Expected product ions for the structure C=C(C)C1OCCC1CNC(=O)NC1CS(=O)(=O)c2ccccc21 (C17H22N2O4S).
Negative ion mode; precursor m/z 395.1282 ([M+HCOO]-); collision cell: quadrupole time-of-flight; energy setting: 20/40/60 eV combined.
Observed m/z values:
weak (0-5%): m/z 144.0448 [C9H6NO-]; 155.0183 [C7H7O2S-]; 285.1562; 285.1639 [C17H21N2O2-]
medium (5-30%): m/z 118.0666 [C8H8N-]
strong (30-100%): m/z 182.0279 [C8H8NO2S-]; 349.1222 [C17H21N2O4S-]
CCS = 194.4
